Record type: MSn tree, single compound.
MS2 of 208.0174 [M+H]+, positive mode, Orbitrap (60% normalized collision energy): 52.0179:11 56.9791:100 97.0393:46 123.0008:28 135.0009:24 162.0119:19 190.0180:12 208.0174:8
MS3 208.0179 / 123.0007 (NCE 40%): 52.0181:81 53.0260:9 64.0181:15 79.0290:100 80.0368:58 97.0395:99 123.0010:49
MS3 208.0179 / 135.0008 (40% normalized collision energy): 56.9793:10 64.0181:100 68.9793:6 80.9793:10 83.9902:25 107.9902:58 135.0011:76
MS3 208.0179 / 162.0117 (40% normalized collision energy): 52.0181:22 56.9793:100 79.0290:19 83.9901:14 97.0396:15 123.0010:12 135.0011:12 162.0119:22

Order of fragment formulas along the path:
C8H6N3O2S+, minus CH2O2 gives C7H4N3S+
What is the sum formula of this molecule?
C8H5N3O2S
What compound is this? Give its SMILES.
O=C(O)c1csc(-c2cnccn2)n1
